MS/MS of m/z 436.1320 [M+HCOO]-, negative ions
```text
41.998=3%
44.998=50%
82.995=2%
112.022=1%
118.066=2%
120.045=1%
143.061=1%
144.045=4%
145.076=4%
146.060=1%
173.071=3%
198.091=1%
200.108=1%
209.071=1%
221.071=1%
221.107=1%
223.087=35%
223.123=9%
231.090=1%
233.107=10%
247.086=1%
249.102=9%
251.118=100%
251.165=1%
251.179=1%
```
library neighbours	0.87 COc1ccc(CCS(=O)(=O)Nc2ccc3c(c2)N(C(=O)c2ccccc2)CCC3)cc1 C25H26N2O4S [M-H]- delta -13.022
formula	C22H21N3O2S
fragments	251.118 C16H15N2O-, 249.102 C16H13N2O-, 233.107 C16H13N2-, 223.123 C15H15N2-, 223.087 C14H11N2O-
diagnostic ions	41.998 = cyanate
smiles	c1cccc(C(=O)N2CCCc3ccc(NC(=O)NCc4cccs4)cc32)c1
instrument	Orbitrap ID-X
collision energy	60% (normalized)
